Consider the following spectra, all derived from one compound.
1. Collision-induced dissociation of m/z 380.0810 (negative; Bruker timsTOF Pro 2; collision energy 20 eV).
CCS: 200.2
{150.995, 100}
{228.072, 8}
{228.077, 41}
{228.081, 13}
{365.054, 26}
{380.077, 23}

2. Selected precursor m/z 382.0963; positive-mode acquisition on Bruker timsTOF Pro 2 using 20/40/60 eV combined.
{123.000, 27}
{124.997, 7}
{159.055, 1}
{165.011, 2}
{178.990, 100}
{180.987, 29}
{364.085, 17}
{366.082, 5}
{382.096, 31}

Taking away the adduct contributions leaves 381.0883 from 380.0810 as [M-H]-; 381.0890 from 382.0963 as [M+H]+.
{"formula": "C20H16ClN3O3", "fragments": "from the [M-H]- precursor, 365.054 C19H12ClN3O3-, 228.077 C12H10N3O2-, 150.995 C8H4ClO-", "smiles": "Cc1c(NC(=O)c2cc3cc(Cl)ccc3o2)c(=O)n(-c2ccccc2)n1C"}
